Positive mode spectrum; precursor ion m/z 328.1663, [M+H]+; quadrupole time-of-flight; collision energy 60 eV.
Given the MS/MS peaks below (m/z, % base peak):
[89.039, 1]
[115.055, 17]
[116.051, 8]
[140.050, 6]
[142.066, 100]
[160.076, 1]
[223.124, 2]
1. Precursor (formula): C18H22N3O3+
2. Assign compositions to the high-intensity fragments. 142.066 C10H8N+, 140.050 C10H6N+
3. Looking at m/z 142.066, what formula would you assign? C10H8N+
4. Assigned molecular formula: C18H21N3O3
5. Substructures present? amide; methoxy; benzene ring; pyridine; pyrrolidine
6. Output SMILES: COCC1(C(N)=O)CCCN1C(=O)c1ccc2cc(C)ccc2n1
